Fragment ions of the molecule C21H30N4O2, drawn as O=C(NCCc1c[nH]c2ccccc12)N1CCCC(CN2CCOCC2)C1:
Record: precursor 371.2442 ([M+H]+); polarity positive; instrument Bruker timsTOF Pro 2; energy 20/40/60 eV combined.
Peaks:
strong (>30%): 100.0763 371.2449
medium (5-30%): 98.0971 144.0812 185.1651 211.1445
weak (<5%): 124.0762 187.0873 284.1760
Ion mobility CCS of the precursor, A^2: 180.8
